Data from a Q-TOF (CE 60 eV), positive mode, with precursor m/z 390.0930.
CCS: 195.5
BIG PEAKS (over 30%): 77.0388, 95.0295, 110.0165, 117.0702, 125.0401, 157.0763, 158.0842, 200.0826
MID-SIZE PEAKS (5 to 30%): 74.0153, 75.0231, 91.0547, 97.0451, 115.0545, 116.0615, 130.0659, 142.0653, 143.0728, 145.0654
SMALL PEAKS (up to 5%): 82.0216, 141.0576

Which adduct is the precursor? [M+H]+
Monoisotopic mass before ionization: 389.0846
The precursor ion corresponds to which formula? C18H17FN3O4S+
Major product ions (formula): 158.0842 C10H10N2+; 157.0763 C10H9N2+; 125.0401 C7H6FO+; 117.0702 C9H9+; 115.0545 C9H7+; 95.0295 C6H4F+; 77.0388 C6H5+; 75.0231 C6H3+
Interpret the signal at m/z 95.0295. C6H4F+
Neutral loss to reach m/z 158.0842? C8H7FNO4S
Signature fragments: 91.0547 = benzyl/tropylium, 77.0388 = phenyl
Which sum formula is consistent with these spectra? C18H16FN3O4S
DBE: 12
Functional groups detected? methoxy; aniline nitrogen; sulfonamide; benzene ring; aryl fluoride
Compound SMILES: COc1cc(S(=O)(=O)Nc2nnc(-c3ccc4c(c3)CCC4)o2)ccc1F
